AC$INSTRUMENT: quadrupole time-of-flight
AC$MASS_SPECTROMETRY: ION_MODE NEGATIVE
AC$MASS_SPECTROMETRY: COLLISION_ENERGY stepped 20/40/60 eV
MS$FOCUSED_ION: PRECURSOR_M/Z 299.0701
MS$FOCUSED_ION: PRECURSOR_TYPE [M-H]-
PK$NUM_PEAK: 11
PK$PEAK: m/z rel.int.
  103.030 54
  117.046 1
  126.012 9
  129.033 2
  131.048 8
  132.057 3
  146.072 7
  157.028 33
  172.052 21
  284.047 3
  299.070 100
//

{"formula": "C15H13ClN4O", "smiles": "c1(NC(=O)CN(C)c2ccc(C#N)nc2)cccc(Cl)c1", "name": "N-(3-chlorophenyl)-2-[(6-cyanopyridin-3-yl)(methyl)amino]acetamide"}
